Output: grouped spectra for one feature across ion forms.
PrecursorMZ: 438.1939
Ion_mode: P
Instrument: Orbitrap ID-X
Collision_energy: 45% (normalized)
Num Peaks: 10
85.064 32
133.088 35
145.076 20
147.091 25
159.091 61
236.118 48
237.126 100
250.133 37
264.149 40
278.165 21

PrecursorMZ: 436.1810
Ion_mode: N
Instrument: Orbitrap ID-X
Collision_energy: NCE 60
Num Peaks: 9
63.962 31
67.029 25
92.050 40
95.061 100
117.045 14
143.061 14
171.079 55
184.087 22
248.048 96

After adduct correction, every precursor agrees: 437.1866 from 438.1939 as [M+H]+, 437.1883 from 436.1810 as [M-H]-.
FORMULA: C23H27N5O2S
FRAGMENTS: from the [M-H]- precursor, 117.045 C7H5N2-
CLASS: Benzenoids > Benzene and substituted derivatives > Sulfanilides
NAME: 1-ETHYL-N-{3-[2-(1-PROPYL-1H-1,3-BENZODIAZOL-2-YL)ETHYL]PHENYL}-1H-PYRAZOLE-4-SULFONAMIDE
SMILES: CCCn1c(CCc2cccc(NS(=O)(=O)c3cnn(CC)c3)c2)nc2ccccc21
